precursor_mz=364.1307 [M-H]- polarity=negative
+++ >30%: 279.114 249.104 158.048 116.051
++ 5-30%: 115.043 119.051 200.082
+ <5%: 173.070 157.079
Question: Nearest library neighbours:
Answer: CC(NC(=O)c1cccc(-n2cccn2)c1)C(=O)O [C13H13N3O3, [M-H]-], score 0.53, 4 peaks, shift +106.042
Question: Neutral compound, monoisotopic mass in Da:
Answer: 365.1376
Question: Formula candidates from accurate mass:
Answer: C20H19N3O4 (+1.2 ppm), C9H22ClF2N7O4 (-2.8 ppm), C10H20FN9O3S (-3.9 ppm), C17H29ClFNS2 (-9.4 ppm); 89 CHNOPSFCl formulas within 10 ppm
Question: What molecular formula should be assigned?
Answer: C20H19N3O4
Question: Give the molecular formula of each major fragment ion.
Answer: 200.082 C11H10N3O-, 119.051 C8H7O-, 116.051 C8H6N-, 115.043 C8H5N-
Question: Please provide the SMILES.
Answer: COc1ccc(CNC(=O)c2ccc(-n3nccc3C)cc2)cc1C(=O)O
Question: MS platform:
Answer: Bruker timsTOF Pro 2
Question: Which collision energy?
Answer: 40 eV
Question: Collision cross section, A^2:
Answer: 198.7
